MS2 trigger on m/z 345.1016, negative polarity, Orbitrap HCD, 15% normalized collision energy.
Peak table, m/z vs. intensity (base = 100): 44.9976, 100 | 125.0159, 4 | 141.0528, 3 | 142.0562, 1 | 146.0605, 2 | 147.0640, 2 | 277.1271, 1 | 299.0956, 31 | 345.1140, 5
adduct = [M+HCOO]-
neutral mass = 300.1029
formula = C17H17ClN2O
fragments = 299.0956 C17H16ClN2O-, 125.0159 C7H6Cl-
neutral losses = CH2O2 (formic acid from the adduct) to 299.0956
rdbe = 10
smiles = O=C(Cc1ccc(Cl)cc1)NCc1cncc(C2CC2)c1
